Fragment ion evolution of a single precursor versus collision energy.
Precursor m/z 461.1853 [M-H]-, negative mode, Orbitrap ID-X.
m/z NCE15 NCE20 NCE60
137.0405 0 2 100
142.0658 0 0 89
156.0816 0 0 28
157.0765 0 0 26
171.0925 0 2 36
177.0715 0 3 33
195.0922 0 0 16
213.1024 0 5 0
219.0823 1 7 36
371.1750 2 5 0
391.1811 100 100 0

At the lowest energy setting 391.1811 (C22H23F4N2-) is the base peak; at the highest, 137.0405 (C8H6FO-) is.
Write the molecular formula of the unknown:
C25H26F4N2O2
Structural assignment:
Cc1ccc2c(NCC(O)(CC(C)(C)c3cc(F)cc4c3OCC4)C(F)(F)F)cccc2n1
Identify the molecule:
Mapracorat
